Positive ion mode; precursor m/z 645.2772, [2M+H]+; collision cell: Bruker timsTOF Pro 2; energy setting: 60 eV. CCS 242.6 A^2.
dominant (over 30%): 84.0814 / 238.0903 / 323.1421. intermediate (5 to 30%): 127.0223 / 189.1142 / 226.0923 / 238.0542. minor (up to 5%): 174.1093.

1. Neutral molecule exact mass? 322.1351
2. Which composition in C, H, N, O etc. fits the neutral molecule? C16H22N2O3S
3. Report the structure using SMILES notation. O=C(NCc1cccc(S(=O)(=O)N2CCCCC2)c1)C1CC1
